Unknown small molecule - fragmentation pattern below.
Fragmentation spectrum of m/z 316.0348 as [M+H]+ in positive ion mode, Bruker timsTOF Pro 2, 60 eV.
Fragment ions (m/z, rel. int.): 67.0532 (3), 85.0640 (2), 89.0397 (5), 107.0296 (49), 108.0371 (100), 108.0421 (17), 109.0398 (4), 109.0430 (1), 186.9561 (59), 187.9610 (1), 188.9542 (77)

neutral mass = 315.0270
precursor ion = C13H16BrFNO2+
fragments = 186.9561 C7H5BrF+, 108.0371 C7H5F+, 107.0296 C7H4F+, 67.0532 C5H7+
formula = C13H15BrFNO2
rdbe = 6
groups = amide, benzene ring, aryl fluoride, aryl bromide
smiles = O=C(NCc1ccc(Br)c(F)c1)C1CCOCC1
name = N-[(4-bromo-3-fluorophenyl)methyl]oxane-4-carboxamide
